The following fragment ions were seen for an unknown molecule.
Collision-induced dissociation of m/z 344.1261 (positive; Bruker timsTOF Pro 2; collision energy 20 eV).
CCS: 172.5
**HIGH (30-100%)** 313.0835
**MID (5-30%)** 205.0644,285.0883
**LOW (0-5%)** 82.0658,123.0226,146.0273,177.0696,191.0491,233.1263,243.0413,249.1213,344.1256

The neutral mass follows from [M+H]+ as 344.1261 - 1.0073 = 343.1188 Da.
Mass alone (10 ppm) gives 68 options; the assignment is C12H20F3N3O3S, error +3.1 ppm, RDBE 3.
Product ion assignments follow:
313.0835 C11H16F3N2O3S+, loss of methylamine (CH5N)
285.0883 C10H16F3N2O2S+, loss of C2H5NO
233.1263 C11H16F3N2+, loss of CH5NO3S
205.0644 C7H13N2O3S+, loss of C5H8F3N
177.0696 C6H13N2O2S+, loss of C6H8F3NO
Likely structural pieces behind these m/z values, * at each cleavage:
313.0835 *S(=O)(=O)N1CCC(C(=O)NC(C2CC2)C(F)(F)F)CC1
205.0644 *C(=O)C1CCN(S(=O)(=O)NC)CC1
177.0696 *C1CCN(S(=O)(=O)NC)CC1
The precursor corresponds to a C12H20F3N3O3S species with structure C1CN(S(=O)(=O)NC)CCC1C(=O)NC(C1CC1)C(F)(F)F.
